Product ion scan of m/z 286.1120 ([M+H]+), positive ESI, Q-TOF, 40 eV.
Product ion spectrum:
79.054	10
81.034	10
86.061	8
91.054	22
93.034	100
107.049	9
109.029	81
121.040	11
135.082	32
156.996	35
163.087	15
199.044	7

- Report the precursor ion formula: C13H20NO4S+
- Interpreted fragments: 156.996 C6H5O3S+; 135.082 C9H11O+; 93.034 C6H5O+; 91.054 C7H7+; 79.054 C6H7+
- Precursor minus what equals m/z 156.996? C7H15NO
- Empirical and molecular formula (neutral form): C13H19NO4S
- Best-matching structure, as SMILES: C1CN(S(=O)(=O)c2ccc(OCCC)cc2)CCO1
